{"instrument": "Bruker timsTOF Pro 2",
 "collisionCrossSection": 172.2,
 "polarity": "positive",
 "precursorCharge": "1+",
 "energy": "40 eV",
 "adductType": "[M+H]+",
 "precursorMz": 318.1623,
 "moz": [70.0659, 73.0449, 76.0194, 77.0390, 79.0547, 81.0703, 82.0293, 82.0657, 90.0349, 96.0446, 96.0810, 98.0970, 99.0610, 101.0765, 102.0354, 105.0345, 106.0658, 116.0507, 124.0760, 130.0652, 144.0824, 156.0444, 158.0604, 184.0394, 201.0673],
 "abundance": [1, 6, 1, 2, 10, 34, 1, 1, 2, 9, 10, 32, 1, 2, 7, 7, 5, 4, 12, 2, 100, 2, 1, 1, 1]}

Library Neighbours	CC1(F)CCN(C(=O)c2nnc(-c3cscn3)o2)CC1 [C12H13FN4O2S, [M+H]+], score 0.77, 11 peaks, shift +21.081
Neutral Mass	317.1540
Formula	C17H20FN3O2
Smiles	Cc1noc(-c2ccccc2)c1NC(=O)N1CCCC(C)(F)C1
